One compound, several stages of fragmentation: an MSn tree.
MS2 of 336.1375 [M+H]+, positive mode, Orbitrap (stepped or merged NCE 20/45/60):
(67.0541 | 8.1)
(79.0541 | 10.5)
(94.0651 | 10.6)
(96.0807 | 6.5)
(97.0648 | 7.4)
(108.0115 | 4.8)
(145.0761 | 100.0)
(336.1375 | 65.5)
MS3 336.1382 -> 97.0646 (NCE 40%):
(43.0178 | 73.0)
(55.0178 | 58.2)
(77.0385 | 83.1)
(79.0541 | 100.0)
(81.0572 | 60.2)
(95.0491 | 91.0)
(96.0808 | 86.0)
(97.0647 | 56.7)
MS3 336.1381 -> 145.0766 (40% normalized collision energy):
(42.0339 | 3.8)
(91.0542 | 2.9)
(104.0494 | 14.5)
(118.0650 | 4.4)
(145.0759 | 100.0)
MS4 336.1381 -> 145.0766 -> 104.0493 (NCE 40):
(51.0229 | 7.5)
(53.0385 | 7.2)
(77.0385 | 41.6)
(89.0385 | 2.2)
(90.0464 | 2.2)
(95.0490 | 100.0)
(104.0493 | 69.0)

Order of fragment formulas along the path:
C16H22N3O3S+ -(C10H13N3O2S)-> C6H9O+
C16H22N3O3S+ -(C7H13NO3S)-> C9H9N2+ -(C2H3N)-> C7H6N+
Question: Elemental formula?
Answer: C16H21N3O3S
Question: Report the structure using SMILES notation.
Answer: CS(=O)(=O)NC1CC(Cn2ccnc2-c2ccccc2)CC1O
